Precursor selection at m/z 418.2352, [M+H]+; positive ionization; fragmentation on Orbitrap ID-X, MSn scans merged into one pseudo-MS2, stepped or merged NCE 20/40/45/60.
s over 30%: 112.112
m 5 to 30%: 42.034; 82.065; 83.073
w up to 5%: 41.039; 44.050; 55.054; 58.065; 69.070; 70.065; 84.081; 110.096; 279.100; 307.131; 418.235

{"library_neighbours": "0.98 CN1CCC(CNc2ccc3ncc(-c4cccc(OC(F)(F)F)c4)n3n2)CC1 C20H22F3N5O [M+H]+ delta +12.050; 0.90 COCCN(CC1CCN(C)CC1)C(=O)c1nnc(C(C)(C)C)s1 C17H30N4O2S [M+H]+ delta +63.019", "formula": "C23H27N7O", "fragments": "112.112 C7H14N+, 110.096 C7H12N+, 83.073 C5H9N+, 82.065 C5H8N+, 58.065 C3H8N+, 42.034 C2H4N+, 41.039 C3H5+", "diagnostic_ions": "84.081 = tetrahydropyridinium (piperidine type)", "smiles": "CCOc1ccc2cc(-c3nn(CC4CCN(C)CC4)c4ncnc(N)c34)ccc2n1"}
